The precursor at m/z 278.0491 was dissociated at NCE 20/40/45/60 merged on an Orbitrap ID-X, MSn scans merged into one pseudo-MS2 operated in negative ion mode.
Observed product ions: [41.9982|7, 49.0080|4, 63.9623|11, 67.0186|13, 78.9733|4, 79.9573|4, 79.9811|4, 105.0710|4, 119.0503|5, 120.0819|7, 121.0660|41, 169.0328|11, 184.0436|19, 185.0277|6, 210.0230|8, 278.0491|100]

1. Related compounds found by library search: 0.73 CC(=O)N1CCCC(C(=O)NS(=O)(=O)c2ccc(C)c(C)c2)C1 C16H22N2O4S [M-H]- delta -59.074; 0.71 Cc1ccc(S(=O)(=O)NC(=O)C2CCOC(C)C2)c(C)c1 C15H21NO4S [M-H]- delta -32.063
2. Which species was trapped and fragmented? [M-H]-
3. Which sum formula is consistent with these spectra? C13H13NO4S
4. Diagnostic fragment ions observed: 41.9982 = cyanate
5. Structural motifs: amide, sulfonamide, benzene ring, furan
6. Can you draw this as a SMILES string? Cc1ccc(S(=O)(=O)NC(=O)c2ccco2)cc1C
